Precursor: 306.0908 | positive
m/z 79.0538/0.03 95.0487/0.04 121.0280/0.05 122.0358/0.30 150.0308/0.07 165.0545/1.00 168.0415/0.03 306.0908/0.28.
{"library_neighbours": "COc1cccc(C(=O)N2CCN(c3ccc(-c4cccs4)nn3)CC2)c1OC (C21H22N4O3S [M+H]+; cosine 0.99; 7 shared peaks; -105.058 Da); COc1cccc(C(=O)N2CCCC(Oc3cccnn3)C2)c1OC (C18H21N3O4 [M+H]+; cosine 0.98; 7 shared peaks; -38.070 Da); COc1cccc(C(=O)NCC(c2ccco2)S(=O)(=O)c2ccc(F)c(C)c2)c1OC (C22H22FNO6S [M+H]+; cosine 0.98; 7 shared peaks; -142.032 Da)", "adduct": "[M+H]+", "neutral_mass": "305.0834", "formula": "C14H15N3O3S", "fragments": "165.0545 C9H9O3+; 121.0280 C7H5O2+; 95.0487 C6H7O+", "groups": "amide, methoxy, benzene ring", "smiles": "COc1cccc(C(=O)Nc2nnc(C3CC3)s2)c1OC", "instrument": "Orbitrap ID-X", "collision_energy": "NCE 20/30/60 merged"}
